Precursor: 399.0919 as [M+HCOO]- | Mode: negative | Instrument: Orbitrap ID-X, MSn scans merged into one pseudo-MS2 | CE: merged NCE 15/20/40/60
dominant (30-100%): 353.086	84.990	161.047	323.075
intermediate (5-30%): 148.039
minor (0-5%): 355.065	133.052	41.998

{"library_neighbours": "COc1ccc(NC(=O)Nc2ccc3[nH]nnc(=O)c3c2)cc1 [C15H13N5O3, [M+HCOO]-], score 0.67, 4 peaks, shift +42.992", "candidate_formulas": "C14H24Cl2N2O2S (+0.4 ppm), C15H21F3O2S2 (+0.5 ppm), C15H13F3N4O3 (-0.8 ppm), C9H21ClF2N4O4S (-0.9 ppm), C14H21Cl2F5 (-1.0 ppm); 61 CHNOPSFCl formulas within 5 ppm", "formula": "C15H13F3N4O3", "fragments": "353.086 C15H12F3N4O3-; 323.075 C14H10F3N4O2-; 161.047 C7H5N4O-; 133.052 C6H5N4-; 84.990 CF3O-", "name": "2-({3-methyl-[1,2]oxazolo[5,4-d]pyrimidin-4-yl}amino)-2-[2-(trifluoromethoxy)phenyl]ethan-1-ol", "smiles": "Cc1noc2ncnc(NC(CO)c3ccccc3OC(F)(F)F)c12"}
